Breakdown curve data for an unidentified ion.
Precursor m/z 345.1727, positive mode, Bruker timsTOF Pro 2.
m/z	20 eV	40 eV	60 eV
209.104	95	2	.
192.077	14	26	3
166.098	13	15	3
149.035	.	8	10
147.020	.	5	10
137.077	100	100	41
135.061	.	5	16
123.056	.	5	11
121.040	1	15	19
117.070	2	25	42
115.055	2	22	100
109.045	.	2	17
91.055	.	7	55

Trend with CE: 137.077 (C9H10F+) dominant early, 115.055 (C9H7+) dominant late.
Adduct	[M+H]+
Fragments	209.104 C9H13N4O2+, 192.077 C9H10N3O2+, 137.077 C9H10F+, 135.061 C9H8F+, 117.070 C9H9+, 115.055 C9H7+, 109.045 C7H6F+, 91.055 C7H7+
Formula	C18H21FN4O2
Smiles	Cc1cc(F)ccc1C(C)NC(=O)Nc1ccc(C(=O)N(C)C)cn1
